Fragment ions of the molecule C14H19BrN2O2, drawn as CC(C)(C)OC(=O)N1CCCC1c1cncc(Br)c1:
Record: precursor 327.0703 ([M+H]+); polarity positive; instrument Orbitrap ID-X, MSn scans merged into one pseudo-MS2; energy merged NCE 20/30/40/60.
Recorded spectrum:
70.0650:30 79.0416:26 104.0494:9 130.0650:7 148.0994:7 157.9599:75 183.9756:18 207.9756:7 209.9913:25 227.0179:56 271.0077:100 327.0704:16
